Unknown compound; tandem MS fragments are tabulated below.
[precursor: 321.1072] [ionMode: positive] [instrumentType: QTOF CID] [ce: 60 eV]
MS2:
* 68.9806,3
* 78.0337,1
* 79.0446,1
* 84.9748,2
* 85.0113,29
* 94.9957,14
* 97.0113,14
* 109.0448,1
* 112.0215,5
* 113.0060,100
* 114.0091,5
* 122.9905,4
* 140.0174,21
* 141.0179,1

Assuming [M+H]+, subtracting the adduct gives 321.1072 - 1.0073 = 320.0999 Da for the neutral.
formula_candidates=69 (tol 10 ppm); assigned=C16H17FN2O2S; error=+1.4 ppm; rdbe=9
Given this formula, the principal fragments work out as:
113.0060 C5H5OS+, loss of C11H13FN2O
112.0215 C5H6NS+, loss of C11H12FNO2
Candidate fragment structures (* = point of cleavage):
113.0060 *C(=O)c1csc(*)c1
Conclusion: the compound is NC(=O)c1csc(CN2CCOC(c3cccc(F)c3)C2)c1, formula C16H17FN2O2S.
